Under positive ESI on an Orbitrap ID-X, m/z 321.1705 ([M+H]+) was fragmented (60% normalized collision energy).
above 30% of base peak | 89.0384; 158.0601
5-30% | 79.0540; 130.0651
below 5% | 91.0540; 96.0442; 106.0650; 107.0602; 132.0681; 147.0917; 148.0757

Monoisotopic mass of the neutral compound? 320.1637. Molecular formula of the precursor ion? C19H21N4O+. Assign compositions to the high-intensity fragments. 158.0601 C10H8NO+, 147.0917 C9H11N2+, 130.0651 C9H8N+. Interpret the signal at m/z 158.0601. C10H8NO+. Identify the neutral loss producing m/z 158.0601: C9H13N3. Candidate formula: C19H20N4O. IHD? 12. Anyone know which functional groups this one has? amide, aniline nitrogen, benzene ring, pyridine, indole, pyrrolidine. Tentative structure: Cn1c(C(=O)NC2CCN(c3ccccn3)C2)cc2ccccc21.
